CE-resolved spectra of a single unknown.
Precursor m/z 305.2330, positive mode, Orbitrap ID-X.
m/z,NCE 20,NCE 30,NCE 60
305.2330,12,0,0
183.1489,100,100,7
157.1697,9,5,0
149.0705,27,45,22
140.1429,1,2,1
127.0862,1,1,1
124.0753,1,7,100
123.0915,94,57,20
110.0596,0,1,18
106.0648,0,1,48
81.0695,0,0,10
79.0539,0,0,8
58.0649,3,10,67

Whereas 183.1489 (C10H19N2O+) is the most intense fragment under gentle conditions, 124.0753 (C7H10NO+) prevails under harsh ones.
Q: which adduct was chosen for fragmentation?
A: [M+H]+
Q: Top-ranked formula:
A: C17H28N4O
Q: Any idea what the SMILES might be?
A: Cc1cccnc1CNC(=O)NC1CC(C)(C)NC(C)(C)C1
Q: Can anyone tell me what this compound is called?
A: 3-[(3-methylpyridin-2-yl)methyl]-1-(2,2,6,6-tetramethylpiperidin-4-yl)urea
